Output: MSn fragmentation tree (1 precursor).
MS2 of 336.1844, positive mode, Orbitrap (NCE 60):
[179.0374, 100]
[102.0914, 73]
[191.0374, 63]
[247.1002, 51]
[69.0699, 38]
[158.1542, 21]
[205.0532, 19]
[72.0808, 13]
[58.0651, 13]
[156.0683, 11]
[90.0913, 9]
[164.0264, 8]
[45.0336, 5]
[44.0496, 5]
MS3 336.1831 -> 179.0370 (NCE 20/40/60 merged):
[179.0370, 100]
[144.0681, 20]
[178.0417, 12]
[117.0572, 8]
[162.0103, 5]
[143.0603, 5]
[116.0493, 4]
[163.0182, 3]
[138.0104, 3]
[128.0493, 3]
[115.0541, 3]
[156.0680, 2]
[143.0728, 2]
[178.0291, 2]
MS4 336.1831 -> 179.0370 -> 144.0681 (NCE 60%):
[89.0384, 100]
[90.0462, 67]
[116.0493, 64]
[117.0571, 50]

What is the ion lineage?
C18H27ClN3O+ -(C9H19NO)-> C9H8ClN2+ -(Cl)-> C9H8N2+
{"adduct": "[M+H]+", "formula": "C18H26ClN3O", "class": "Organoheterocyclic compounds > Quinolines and derivatives > Aminoquinolines and derivatives", "smiles": "CCN(CCO)CCCC(C)Nc1ccnc2cc(Cl)ccc12", "name": "Hydroxychloroquine"}
